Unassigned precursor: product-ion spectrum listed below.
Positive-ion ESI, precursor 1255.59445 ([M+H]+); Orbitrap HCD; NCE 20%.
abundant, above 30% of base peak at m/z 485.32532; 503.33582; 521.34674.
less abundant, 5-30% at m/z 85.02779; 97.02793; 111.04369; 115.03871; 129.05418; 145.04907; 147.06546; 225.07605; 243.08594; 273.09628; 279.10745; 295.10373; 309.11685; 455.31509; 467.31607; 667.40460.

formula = C58H94O29
class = Lipids and lipid-like molecules / Prenol lipids
smiles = CC1OC(OC2C(OC(=O)C34CCC(C)(C)CC3C3=CCC5C6(C)CC(O)C(OC7OC(COC8OC(CO)C(O)C(O)C8O)C(O)C(O)C7O)C(CO)(CO)C6CCC5(C)C3(C)CC4O)OCC(O)C2O)C(O)C(O)C1OC1OCC(O)C(O)C1O
name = Deapi-platycodin D3
